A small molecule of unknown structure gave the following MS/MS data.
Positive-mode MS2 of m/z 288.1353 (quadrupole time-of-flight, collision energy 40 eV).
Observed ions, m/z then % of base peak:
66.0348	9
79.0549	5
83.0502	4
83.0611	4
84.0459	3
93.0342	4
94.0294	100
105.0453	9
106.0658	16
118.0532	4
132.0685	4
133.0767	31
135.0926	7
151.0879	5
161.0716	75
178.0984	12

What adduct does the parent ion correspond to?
[M+H]+
Assign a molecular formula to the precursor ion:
C15H18N3O3+
Identify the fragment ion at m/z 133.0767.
C8H9N2+
Empirical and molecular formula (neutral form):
C15H17N3O3
Sum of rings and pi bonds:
9
Structure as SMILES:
C12(C(=O)O)CC(NC(=O)c3cnc(C4CC4)nc3C)C1C2
Which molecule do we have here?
rac-(1R,3S,4S)-3-(2-cyclopropyl-4-methylpyrimidine-5-amido)bicyclo[2.1.0]pentane-1-carboxylic acid
